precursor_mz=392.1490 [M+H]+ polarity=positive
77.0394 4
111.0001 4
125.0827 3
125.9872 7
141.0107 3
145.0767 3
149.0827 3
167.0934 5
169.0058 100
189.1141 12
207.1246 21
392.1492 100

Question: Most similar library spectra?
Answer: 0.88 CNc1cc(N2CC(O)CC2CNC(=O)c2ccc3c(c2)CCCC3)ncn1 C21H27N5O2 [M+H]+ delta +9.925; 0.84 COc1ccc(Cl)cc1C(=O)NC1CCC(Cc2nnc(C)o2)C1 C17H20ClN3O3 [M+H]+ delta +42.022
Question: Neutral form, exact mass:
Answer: 391.1411
Question: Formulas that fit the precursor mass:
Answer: C18H22ClN5O3 (+1.6 ppm), C13H23Cl2N9O (+3.7 ppm), C17H26ClNO7 (+5.0 ppm), C13H28ClF2N5S2 (-6.5 ppm), C16H21ClF3N5O (+7.8 ppm); 118 CHNOPSFCl formulas within 10 ppm
Question: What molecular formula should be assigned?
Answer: C18H22ClN5O3
Question: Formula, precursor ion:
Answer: C18H23ClN5O3+
Question: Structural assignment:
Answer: CNc1cc(N2CC(O)CC2CNC(=O)c2ccc(OC)cc2Cl)ncn1
Question: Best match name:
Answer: 2-chloro-N-{[(2R,4R)-4-hydroxy-1-[6-(methylamino)pyrimidin-4-yl]pyrrolidin-2-yl]methyl}-4-methoxybenzamide
Question: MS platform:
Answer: Bruker timsTOF Pro 2
Question: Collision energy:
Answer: stepped 20/40/60 eV
Question: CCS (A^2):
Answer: 195.0
